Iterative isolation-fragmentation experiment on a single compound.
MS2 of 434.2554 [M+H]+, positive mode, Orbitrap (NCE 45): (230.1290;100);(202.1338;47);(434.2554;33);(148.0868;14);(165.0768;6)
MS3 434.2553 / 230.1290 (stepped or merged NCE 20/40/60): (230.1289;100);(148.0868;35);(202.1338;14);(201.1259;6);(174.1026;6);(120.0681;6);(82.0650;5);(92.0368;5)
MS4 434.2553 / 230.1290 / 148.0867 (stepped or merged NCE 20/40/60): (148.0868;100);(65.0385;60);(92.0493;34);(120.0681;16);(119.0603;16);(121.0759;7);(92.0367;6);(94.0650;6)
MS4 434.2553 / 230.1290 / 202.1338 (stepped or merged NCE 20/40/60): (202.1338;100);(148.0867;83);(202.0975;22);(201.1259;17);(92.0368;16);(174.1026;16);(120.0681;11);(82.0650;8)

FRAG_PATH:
C25H32N5O2+, minus C12H16N2O gives C13H16N3O+, minus C5H6O gives C8H10N3+
C25H32N5O2+, minus C12H16N2O gives C13H16N3O+, minus CO gives C12H16N3+
1. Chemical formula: C25H31N5O2
2. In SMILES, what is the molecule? CC(=O)c1ccc(N2CCN(C(=O)C3CCN(c4cc5c(nn4)CCC5)CC3)CC2)cc1
